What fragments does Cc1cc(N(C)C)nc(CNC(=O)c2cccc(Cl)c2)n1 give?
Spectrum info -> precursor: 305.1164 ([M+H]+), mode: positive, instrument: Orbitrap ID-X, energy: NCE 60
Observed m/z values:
Peak m/z   Relative   Ion
--------------------------------
44.0493    19         C2H6N+
94.0648    11         C6H8N+
107.0602   29         C6H7N2+
109.0758   17         C6H9N2+
129.0101   20
138.9944   100        C7H4ClO+
139.0058   20
150.1026   37         C8H12N3+
